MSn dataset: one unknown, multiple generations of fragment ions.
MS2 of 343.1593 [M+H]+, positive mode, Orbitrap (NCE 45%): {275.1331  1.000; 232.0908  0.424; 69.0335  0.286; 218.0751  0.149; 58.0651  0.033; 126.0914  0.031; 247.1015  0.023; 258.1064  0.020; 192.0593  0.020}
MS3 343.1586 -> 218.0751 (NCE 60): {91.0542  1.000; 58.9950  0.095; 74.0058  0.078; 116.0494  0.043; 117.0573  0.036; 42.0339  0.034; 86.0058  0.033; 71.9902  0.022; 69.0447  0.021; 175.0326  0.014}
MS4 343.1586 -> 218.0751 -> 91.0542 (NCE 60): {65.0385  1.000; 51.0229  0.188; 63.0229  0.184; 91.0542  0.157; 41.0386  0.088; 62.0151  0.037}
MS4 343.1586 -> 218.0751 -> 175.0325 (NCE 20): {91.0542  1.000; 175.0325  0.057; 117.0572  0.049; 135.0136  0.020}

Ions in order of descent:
C18H23N4OS+ -(C7H11NO)-> C11H12N3S+ -(C4H5N3S)-> C7H7+
C18H23N4OS+ -(C7H11NO)-> C11H12N3S+ -(C2H5N)-> C9H7N2S+
Formula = C18H22N4OS
Smiles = O=C(C1CC1)N1CCCN(c2nnc(Cc3ccccc3)s2)CC1
